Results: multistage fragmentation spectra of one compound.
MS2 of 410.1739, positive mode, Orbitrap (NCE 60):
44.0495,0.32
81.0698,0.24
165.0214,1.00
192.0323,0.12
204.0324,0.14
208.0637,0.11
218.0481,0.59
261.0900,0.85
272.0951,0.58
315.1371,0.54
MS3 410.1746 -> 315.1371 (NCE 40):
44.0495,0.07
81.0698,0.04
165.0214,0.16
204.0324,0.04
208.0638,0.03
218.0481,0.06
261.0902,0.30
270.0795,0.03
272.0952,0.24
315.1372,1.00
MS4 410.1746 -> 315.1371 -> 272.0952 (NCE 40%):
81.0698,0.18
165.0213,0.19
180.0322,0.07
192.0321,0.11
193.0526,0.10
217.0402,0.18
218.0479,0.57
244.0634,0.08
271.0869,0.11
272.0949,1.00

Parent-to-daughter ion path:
C22H25ClN5O+ -(C5H5NO)-> C17H20ClN4+ -(C2H5N)-> C15H15ClN3+
What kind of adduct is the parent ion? [M+H]+
Which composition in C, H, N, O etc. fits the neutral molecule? C22H24ClN5O
Title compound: Balovaptan
Molecular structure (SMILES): O(c1ccccn1)C1CCC(c2nnc3n2-c2ccc(Cl)cc2CN(C)C3)CC1
